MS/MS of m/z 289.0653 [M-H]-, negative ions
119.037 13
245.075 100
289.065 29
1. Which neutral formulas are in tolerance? C14H14N2O3S (+0.2 ppm), C8H20Cl2N4OS (-3.1 ppm), C12H11FN6S (-8.3 ppm), C12H13F3N2OS (+8.6 ppm); 55 CHNOPSFCl formulas within 10 ppm
2. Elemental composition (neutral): C14H14N2O3S
3. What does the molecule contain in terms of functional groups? carboxylic acid, amide, benzene ring, thiazole
4. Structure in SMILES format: CC(C)(NC(=O)c1ccc(C(=O)O)cc1)c1nccs1
5. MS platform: Bruker timsTOF Pro 2
6. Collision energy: 20/40/60 eV combined
7. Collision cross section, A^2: 189.3
